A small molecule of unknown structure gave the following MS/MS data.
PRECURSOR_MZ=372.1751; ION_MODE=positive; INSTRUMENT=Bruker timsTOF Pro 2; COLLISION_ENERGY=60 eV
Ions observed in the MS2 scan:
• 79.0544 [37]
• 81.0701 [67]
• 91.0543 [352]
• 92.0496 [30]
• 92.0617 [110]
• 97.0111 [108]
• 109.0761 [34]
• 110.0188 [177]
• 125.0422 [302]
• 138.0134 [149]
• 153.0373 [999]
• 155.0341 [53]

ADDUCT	[M+H]+
NEUTRAL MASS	371.1667
PRECURSOR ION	C20H26N3O2S+
FRAGMENTS	153.0373 C8H9OS+; 125.0422 C7H9S+; 110.0188 C6H6S+; 109.0761 C6H9N2+; 92.0496 C6H6N+; 81.0701 C6H9+; 79.0544 C6H7+
FORMULA	C20H25N3O2S
RDBE	10
GROUPS	amide; pyridine; piperidine; thiophene
SMILES	Cc1ccc(NC(=O)C2CCCN(C(=O)c3ccc(C(C)C)s3)C2)nc1
